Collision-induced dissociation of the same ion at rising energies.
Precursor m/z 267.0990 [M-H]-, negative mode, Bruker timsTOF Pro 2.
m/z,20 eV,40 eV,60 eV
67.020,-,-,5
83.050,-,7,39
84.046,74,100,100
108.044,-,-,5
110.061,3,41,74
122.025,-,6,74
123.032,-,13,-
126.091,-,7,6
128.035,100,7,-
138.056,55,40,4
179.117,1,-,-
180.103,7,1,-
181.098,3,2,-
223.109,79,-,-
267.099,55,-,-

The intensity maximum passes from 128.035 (C5H6NO3-) at low energy to 84.046 (C4H6NO-) at high energy.
fragments: 223.109 C11H15N2O3-, 138.056 C7H8NO2-, 128.035 C5H6NO3-, 122.025 C6H4NO2-, 110.061 C6H8NO-, 84.046 C4H6NO-, 83.050 C5H7O-
formula: C12H16N2O5
smiles: CC(C)N1C(=O)CC(NC(=O)C2(C(=O)O)CC2)C1=O
